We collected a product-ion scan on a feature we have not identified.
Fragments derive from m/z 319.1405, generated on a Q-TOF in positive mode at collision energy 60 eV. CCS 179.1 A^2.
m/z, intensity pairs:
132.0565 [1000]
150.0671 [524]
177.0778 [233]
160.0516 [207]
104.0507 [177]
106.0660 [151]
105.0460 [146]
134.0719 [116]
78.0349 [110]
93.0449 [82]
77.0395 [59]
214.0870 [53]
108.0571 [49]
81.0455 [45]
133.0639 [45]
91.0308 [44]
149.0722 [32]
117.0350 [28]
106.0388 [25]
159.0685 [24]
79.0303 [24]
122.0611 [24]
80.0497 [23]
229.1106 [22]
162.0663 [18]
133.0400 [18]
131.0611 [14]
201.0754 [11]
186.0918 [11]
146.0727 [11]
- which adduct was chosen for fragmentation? [M+H]+
- Formula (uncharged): C15H18N4O4
- Candidate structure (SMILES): Cc1[nH]nc2ncc(C(=O)NC3(CC(=O)O)CCOCC3)cc12
- Putative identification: 2-(4-{3-methyl-2H-pyrazolo[3,4-b]pyridine-5-amido}oxan-4-yl)acetic acid
